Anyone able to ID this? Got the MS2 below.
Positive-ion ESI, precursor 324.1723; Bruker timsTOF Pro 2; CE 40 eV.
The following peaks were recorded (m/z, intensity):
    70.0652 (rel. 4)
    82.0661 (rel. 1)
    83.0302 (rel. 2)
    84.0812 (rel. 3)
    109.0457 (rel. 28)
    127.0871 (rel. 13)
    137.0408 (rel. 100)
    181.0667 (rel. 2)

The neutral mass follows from [M+H]+ as 324.1723 - 1.0073 = 323.1650 Da.
For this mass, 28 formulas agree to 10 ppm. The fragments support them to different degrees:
C16H22FN3O3 +1.6 ppm, 100%
C13H23F2N3O4 -2.0 ppm, 100%
C9H19F2N9O2 +6.3 ppm, 100%
In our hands C16H22FN3O3 and C13H23F2N3O4 covered the product ions equally; we went with C16H22FN3O3 (+1.6 ppm, RDBE 7).
Candidate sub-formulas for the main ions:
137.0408 C8H6FO+, loss of C8H17N3O2
127.0871 C6H11N2O+, loss of C10H12FNO2
109.0457 C7H6F+, loss of C9H17N3O3; fluorobenzyl
70.0652 C4H8N+, loss of C12H15FN2O3
Spectrum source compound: N1(C(=O)c2cc(F)ccc2C)CCOC(CN(C)CC(N)=O)C1, C16H22FN3O3.
